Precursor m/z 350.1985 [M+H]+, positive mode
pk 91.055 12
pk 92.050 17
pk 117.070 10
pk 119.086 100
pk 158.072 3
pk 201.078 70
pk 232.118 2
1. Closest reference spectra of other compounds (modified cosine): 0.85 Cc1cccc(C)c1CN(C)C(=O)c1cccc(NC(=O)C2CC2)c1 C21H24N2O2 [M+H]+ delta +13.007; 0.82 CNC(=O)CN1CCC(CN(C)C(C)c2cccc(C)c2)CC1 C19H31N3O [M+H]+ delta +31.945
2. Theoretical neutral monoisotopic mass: 349.1903
3. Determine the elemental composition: C20H23N5O
4. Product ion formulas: 201.078 C10H9N4O+; 119.086 C9H11+; 92.050 C6H6N+
5. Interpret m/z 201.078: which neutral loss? C10H15N
6. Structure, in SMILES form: O=C(Nc1ccn(Cc2ccccn2)n1)N(C)C(C)c1ccc(C)cc1
7. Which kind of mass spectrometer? Bruker timsTOF Pro 2
8. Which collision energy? 40 eV
9. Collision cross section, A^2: 184.5
